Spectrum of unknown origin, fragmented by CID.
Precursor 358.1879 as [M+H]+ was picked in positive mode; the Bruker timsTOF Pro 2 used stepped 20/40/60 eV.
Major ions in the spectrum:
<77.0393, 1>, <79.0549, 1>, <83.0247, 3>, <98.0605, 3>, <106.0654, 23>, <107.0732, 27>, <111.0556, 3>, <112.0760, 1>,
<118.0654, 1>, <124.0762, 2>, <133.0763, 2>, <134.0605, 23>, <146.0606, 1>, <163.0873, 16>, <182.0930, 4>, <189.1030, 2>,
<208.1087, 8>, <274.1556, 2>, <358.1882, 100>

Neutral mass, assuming [M+H]+: 358.1879 - 1.0073 = 357.1806 Da.
The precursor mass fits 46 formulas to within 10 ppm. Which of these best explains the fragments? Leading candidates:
C18H23N5O3 +1.5 ppm, 100%
C15H24FN5O4 -1.7 ppm, 100%
C13H24ClN9O +3.9 ppm, 100%
C12H24N9O2P +4.4 ppm, 100%
C16H22F3N5O +8.3 ppm, 100%
Fragment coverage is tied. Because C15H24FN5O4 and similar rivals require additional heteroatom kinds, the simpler C18H23N5O3 is chosen (+1.5 ppm; RDBE 10).
Given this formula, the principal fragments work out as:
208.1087 C10H14N3O2+, loss of C8H10N2O
163.0873 C9H11N2O+, loss of C9H13N3O2
134.0605 C8H8NO+, loss of C10H16N4O2
107.0732 C7H9N+, loss of C11H15N4O3
106.0654 C7H8N+, loss of C11H16N4O3
Cleaved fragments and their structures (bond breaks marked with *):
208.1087 *CC(C*)N1CCOC(c2nc(C)no2)C1
134.0605 *C(=O)Cc1cccnc1C
107.0732 *Cc1cccnc1C
106.0654 *Cc1cccnc1C
The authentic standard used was 1-{3-[2-(3-methyl-1,2,4-oxadiazol-5-yl)morpholin-4-yl]azetidin-1-yl}-2-(2-methylpyridin-3-yl)ethan-1-one, C18H23N5O3, SMILES C(=O)(Cc1cccnc1C)N1CC(N2CCOC(c3nc(C)no3)C2)C1.
